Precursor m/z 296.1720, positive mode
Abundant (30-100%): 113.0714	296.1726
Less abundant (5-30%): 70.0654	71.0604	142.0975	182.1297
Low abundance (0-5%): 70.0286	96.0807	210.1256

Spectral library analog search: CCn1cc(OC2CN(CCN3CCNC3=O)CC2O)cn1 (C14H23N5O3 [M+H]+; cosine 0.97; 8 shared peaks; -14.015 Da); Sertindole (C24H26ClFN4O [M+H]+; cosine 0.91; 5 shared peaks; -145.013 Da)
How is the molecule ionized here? [M+H]+
Formula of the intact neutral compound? C13H21N5O3
Major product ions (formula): 182.1297 C9H16N3O+, 142.0975 C6H12N3O+, 113.0714 C5H9N2O+, 71.0604 C3H7N2+, 70.0654 C4H8N+
Are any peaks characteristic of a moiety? 70.0654 = pyrrolinium (proline/pyrrolidine immonium)
Which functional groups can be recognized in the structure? alcohol, tertiary amine, urea, pyrrolidine, pyrazole
2D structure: Cn1cc(OC2CN(CCN3CCNC3=O)CC2O)cn1
Can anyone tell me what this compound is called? 1-{2-[(3R,4R)-3-hydroxy-4-[(1-methyl-1H-pyrazol-4-yl)oxy]pyrrolidin-1-yl]ethyl}imidazolidin-2-one
Which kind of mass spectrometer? Bruker timsTOF Pro 2
Which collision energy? 20/40/60 eV combined
CCS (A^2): 171.1
